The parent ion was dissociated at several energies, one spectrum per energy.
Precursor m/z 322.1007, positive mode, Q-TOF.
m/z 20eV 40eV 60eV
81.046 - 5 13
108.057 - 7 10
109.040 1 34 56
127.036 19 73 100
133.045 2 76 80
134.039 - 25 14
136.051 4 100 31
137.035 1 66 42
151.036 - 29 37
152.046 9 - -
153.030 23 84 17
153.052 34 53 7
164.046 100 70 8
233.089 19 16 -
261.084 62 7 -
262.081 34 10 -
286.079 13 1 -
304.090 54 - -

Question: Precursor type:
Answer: [M+H]+
Question: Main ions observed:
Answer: 304.090 C15H12F2N3O2+, 286.079 C15H10F2N3O+, 262.081 C13H10F2N3O+, 261.084 C14H11F2N2O+, 153.052 C9H7F2+, 153.030 C6H5N2O3+, 151.036 C9H5F2+, 134.039 C8H5FN+
Question: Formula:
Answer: C15H13F2N3O3
Question: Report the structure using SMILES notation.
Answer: Cn1ncc(C(=O)O)c1C(=O)NC1CC1c1cccc(F)c1F
